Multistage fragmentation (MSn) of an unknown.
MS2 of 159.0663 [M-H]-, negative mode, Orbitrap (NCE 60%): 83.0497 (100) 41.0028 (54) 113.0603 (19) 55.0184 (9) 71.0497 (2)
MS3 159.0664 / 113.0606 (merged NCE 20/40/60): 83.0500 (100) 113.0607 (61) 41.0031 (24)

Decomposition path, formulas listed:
C7H11O4-, minus CH2O2 gives C6H9O2-
formula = C7H12O4
smiles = CC(O)(C(=O)O)C1CCOC1
